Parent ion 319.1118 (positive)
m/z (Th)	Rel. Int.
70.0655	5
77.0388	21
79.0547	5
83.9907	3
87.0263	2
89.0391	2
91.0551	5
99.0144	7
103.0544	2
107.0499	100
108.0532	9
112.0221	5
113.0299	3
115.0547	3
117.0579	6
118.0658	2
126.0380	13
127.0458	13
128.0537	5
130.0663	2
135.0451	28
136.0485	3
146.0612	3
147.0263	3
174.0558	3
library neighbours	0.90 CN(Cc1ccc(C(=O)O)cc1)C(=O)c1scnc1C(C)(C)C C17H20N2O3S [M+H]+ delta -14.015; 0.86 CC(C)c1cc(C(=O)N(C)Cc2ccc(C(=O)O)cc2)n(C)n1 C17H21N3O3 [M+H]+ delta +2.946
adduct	[M+H]+
formula	C16H18N2O3S
fragments	135.0451 C8H7O2+; 127.0458 C6H9NS+; 126.0380 C6H8NS+; 117.0579 C8H7N+; 112.0221 C5H6NS+; 107.0499 C7H7O+; 99.0144 C4H5NS+; 77.0388 C6H5+
smiles	CCCc1ncc(C(=O)N(C)Cc2ccc(C(=O)O)cc2)s1
instrument	Bruker timsTOF Pro 2
collision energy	60 eV
ccs	179.7
